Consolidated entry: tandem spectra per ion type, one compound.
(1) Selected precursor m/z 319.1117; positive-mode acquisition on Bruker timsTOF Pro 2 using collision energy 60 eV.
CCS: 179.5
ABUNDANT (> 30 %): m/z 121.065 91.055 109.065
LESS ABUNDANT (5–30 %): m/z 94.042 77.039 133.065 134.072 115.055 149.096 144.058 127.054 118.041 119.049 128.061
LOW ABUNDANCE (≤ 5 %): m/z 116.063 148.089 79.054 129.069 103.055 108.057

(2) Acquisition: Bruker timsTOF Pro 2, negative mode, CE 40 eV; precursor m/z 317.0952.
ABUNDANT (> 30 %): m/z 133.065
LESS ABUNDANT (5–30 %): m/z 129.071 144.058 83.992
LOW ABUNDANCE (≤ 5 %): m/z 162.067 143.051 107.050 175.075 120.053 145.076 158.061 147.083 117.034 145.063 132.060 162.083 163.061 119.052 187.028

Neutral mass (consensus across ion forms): 318.1044 from 319.1117 as [M+H]+, 318.1025 from 317.0952 as [M-H]-
Determine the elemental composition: C16H18N2O3S. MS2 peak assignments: from the [M-H]- precursor, 162.067 C10H10O2-, 144.058 C10H8O-, 133.065 C9H9O-, 129.071 C10H9-, 83.992 C3H2NS-. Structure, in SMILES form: COc1ccc(C2(C(=O)NCc3nccs3)CC(O)C2)cc1. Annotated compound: (1r,3r)-3-hydroxy-1-(4-methoxyphenyl)-N-[(1,3-thiazol-2-yl)methyl]cyclobutane-1-carboxamide.
